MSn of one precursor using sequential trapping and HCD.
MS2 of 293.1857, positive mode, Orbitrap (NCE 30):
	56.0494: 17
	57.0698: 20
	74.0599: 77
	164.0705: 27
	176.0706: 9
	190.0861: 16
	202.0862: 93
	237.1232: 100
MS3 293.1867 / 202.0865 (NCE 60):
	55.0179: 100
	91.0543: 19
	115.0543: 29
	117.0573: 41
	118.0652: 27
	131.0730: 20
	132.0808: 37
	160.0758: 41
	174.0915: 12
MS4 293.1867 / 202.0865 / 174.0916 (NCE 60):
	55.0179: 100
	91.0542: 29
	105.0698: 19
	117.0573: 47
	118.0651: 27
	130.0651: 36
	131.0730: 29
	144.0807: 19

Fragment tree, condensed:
C16H25N2O3+, minus C4H13NO gives C12H12NO2+, minus CO gives C11H12NO+
Adduct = [M+H]+
Formula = C16H24N2O3
Class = Organoheterocyclic compounds > Quinolines and derivatives > Hydroquinolines
Smiles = CC(C)(C)NCC(O)COc1cccc2c1CCC(=O)N2
Name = Carteolol
